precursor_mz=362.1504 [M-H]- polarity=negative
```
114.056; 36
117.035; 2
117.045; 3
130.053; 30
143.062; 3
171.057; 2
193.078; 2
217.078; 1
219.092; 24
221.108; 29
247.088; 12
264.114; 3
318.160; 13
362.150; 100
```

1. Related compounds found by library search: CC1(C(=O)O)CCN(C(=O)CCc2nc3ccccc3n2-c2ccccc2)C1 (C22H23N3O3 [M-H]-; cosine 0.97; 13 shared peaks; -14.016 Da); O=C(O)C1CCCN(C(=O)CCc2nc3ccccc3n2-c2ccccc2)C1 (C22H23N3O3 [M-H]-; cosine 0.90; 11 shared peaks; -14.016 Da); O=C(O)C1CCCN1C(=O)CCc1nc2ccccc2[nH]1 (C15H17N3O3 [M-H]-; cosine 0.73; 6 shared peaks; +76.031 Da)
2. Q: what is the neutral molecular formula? C21H21N3O3
3. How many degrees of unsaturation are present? 13
4. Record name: 1-[3-(1-phenyl-1H-1,3-benzodiazol-2-yl)propanoyl]pyrrolidine-3-carboxylic acid
5. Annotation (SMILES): O=C(O)C1CCN(C(=O)CCc2nc3ccccc3n2-c2ccccc2)C1
6. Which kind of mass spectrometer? Bruker timsTOF Pro 2
7. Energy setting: stepped 20/40/60 eV
8. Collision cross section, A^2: 199.0
